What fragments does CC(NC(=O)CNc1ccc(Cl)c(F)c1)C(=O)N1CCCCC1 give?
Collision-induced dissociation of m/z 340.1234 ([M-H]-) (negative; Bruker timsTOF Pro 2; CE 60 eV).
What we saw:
strong (>30%): 128.992 [C6H3ClF-] 144.002 [C6H4ClFN-]
medium (5-30%): 102.034 [C7H4N-] 102.036 108.984 [C6H2Cl-] 108.987 156.000 183.999 [C8H4ClFNO-]
